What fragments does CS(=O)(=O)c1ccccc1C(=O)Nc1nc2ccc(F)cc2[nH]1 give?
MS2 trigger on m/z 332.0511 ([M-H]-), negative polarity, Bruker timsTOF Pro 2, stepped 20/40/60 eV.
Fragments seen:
mz,intensity
93.037,3
150.048,65
176.026,4
180.996,100
252.058,6
CCS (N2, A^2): 173.2
